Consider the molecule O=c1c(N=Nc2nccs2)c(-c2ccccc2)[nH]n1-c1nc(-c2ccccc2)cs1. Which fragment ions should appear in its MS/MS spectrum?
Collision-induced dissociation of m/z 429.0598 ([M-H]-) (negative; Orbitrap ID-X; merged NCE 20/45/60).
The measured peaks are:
mass = [50.0032,83.9910,160.0226,174.0256,429.0582]
ab = [31,68,2,4,100]
ann = ["","C3H2NS-","C9H6NS-","","C21H13N6OS2-"]
